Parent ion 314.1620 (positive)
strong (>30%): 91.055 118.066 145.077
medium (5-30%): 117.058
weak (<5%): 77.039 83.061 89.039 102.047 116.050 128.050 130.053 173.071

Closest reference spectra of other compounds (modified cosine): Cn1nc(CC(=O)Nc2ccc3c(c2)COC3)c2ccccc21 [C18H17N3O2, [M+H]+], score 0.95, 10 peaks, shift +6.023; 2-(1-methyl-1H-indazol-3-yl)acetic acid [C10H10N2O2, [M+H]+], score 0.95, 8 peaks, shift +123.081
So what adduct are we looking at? [M+H]+
Chemical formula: C16H19N5O2
Major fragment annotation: 145.077 C9H9N2+
Calc. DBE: 10
Functional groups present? amide, benzene ring, pyrazole
SMILES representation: Cc1nc(C(C)(C)NC(=O)Cc2nn(C)c3ccccc23)no1
MS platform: Bruker timsTOF Pro 2
Which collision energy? 60 eV
CCS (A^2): 177.1
